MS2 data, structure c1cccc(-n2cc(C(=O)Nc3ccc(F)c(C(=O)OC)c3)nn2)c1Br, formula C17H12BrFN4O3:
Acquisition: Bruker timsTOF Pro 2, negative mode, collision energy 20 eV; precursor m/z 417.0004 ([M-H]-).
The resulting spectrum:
mz & rel_int \\
78.920 & 154 \\
168.045 & 22 \\
192.047 & 312 \\
193.961 & 999 \\
221.967 & 99 \\
360.999 & 22 \\
388.990 & 21 \\
389.002 & 22 \\
416.999 & 48 \\
Collision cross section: 193.7
